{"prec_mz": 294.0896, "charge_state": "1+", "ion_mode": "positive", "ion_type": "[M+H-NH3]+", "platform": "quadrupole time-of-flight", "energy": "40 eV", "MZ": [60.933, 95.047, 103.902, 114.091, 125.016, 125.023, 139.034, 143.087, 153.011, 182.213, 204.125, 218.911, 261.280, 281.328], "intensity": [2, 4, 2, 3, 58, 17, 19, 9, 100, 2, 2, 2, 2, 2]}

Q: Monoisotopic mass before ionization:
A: 310.1084
Q: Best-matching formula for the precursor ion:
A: C15H17ClNO3+
Q: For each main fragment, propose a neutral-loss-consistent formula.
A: 153.011 C8H6ClO+, 125.016 C7H6Cl+
Q: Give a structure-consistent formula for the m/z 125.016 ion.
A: C7H6Cl+
Q: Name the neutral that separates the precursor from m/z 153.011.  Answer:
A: C7H11NO2
Q: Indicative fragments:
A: 125.016 = chlorobenzyl
Q: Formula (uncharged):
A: C15H19ClN2O3
Q: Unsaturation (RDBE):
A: 7
Q: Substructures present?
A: amide; methoxy; benzene ring; pyrrolidine; aryl chloride
Q: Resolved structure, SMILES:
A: COCC1(C(N)=O)CCCN1C(=O)c1ccc(C)cc1Cl
